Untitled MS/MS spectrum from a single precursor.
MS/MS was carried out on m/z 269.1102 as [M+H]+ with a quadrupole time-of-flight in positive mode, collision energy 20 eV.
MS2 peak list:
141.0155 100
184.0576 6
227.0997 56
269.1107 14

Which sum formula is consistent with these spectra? C13H14F2N2O2. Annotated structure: Fc1ccc(C(=O)N2CCN(C(C)=O)CC2)c(F)c1.
